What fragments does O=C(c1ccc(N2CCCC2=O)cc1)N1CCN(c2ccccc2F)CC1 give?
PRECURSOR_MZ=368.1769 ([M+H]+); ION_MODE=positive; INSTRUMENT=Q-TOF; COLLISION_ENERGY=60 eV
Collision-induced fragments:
69.034 (4, C4H5O+), 91.054 (5), 92.049 (6, C6H6N+), 104.050 (18, C7H6N+), 105.070 (4), 115.055 (14, C9H7+), 117.058 (18, C8H7N+), 117.070 (3, C9H9+), 118.065 (6, C8H8N+), 120.045 (24, C7H6NO+), 130.065 (6, C9H8N+), 131.073 (8, C9H9N+), 132.045 (24, C8H6NO+), 132.081 (9, C9H10N+), 160.076 (83, C10H10NO+), 188.071 (100, C11H10NO2+)
